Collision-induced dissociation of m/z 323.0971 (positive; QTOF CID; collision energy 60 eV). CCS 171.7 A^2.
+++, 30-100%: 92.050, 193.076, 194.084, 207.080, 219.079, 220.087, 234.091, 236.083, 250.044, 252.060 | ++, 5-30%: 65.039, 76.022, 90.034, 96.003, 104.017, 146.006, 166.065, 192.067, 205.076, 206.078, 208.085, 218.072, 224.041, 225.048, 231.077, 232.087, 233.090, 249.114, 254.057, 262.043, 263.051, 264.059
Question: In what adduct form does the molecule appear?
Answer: [M+H]+
Question: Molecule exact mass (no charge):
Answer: 322.0888
Question: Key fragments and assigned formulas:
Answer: 264.059 C15H10N3S+; 262.043 C15H8N3S+; 252.060 C14H10N3S+; 250.044 C14H8N3S+; 220.087 C14H10N3+; 218.072 C14H8N3+; 104.017 C3H6NOS+; 76.022 C2H6NS+
Question: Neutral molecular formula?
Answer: C17H14N4OS
Question: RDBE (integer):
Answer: 13
Question: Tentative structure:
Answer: c12ccccc1nc(SCC(=O)NC)n1c3ccccc3nc21
